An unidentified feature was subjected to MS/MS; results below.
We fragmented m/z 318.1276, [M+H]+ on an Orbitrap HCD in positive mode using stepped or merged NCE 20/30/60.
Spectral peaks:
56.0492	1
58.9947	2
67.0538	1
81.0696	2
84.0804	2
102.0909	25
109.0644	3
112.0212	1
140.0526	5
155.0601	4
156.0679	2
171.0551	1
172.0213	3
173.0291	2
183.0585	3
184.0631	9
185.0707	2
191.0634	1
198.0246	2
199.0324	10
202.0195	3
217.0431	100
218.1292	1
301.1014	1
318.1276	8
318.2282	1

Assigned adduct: [M+H]+. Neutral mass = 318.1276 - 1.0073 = 317.1203 Da.
The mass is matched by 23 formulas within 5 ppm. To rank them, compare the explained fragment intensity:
C16H19N3O2S +1.7 ppm, 100%
C8H23N5O4S2 +3.7 ppm, 89%
C10H18F3N3O5 +1.5 ppm, 83%
Annotation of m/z 191.0634 as C10H11N2S+ requires C16H19N3O2S; C8H23N5O4S2 cannot supply it.
Looks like C16H19N3O2S is the answer: fragments fit, +1.7 ppm, RDBE 9.
My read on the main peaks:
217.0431 C11H9N2OS+, loss of C5H11NO
202.0195 C10H6N2OS+, loss of C6H14NO
199.0324 C11H7N2S+, loss of C5H13NO2
184.0631 C11H8N2O+, loss of C5H12NOS
172.0213 C10H6NS+, loss of C6H14N2O2
102.0909 C5H12NO+, loss of C11H8N2OS
Structural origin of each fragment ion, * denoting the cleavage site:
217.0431 *C(=O)Nc1cccnc1-c1ccc(C)s1
202.0195 *C(=O)Nc1cccnc1-c1ccc(*)s1
172.0213 *c1cccnc1-c1ccc(C)s1
102.0909 *N1CCCC1CO
Hence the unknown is Cc1ccc(-c2ncccc2NC(=O)N2CCCC2CO)s1, corresponding to C16H19N3O2S.
